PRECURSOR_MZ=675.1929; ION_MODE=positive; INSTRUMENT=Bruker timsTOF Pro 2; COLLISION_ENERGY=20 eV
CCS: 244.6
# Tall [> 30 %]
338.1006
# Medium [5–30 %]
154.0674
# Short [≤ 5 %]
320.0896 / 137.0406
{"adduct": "[2M+H]+", "formula": "C17H14F3NO3", "groups": "carboxylic acid; amide; benzene ring; aryl fluoride", "smiles": "Cc1c(F)cccc1C(=O)NC(CC(=O)O)c1ccc(F)cc1F"}
